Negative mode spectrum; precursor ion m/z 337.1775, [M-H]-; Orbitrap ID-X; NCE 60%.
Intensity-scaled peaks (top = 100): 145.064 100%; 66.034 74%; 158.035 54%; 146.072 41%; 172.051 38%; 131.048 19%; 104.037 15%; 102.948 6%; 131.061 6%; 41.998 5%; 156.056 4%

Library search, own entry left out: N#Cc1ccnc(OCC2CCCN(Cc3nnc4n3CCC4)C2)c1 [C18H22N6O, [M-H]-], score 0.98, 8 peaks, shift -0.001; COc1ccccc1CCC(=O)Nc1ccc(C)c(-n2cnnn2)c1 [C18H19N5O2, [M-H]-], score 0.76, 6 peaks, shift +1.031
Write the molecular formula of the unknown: C18H22N6O
Which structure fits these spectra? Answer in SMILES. c1ccc(-n2nnnc2C)cc1NC(=O)C(CC(C)C)n1cccc1
